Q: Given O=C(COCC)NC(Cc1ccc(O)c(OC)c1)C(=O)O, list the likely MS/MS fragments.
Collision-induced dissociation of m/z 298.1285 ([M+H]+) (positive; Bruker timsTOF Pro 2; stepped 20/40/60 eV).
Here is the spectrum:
MID [5-30%]: 118.065	137.060	151.076	180.102	206.082
HIGH [above 30% of base peak]: 146.061	178.087	252.123
CCS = 166.2
